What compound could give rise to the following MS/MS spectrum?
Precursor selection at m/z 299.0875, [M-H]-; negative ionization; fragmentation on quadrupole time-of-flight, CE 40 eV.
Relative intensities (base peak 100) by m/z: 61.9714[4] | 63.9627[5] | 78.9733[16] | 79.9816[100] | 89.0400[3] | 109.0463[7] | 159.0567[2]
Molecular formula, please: C13H17FN2O3S
Which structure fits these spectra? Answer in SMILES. Cc1cccc(C(=O)N2CCCC(S(N)(=O)=O)C2)c1F
Which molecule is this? 1-(2-fluoro-3-methylbenzoyl)piperidine-3-sulfonamide
